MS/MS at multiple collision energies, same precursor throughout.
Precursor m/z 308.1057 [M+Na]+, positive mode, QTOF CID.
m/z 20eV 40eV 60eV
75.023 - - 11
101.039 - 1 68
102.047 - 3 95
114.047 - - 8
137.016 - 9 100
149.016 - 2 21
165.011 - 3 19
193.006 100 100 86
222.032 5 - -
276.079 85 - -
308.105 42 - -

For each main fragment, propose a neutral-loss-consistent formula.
276.079 C13H13F2NNaO2+; 75.023 C6H3+
Which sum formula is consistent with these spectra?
C14H17F2NO3
Propose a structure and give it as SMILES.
COC1(CO)CCN(C(=O)c2cc(F)ccc2F)CC1
